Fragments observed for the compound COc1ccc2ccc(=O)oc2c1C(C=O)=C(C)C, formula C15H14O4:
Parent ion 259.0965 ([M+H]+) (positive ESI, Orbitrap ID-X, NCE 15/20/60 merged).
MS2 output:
| Mass | Abundance [%] |
| :--- | :--- |
| 91.0540 | 2 |
| 95.0489 | 6 |
| 103.0539 | 39 |
| 115.0541 | 3 |
| 128.0618 | 2 |
| 131.0490 | 58 |
| 145.0648 | 2 |
| 189.0548 | 100 |
| 203.0706 | 6 |
| 231.1020 | 49 |
| 259.0968 | 27 |
